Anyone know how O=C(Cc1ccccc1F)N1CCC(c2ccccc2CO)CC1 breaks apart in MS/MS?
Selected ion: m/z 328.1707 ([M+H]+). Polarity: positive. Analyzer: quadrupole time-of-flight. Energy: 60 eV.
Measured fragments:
109.045 100 C7H6F+
83.030 13
105.071 6
174.128 5 C12H16N+
129.070 4 C10H9+
91.055 4 C7H7+
115.055 4
117.070 4 C9H9+
128.062 3 C10H8+
130.077 3 C10H10+
CCS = 181.4
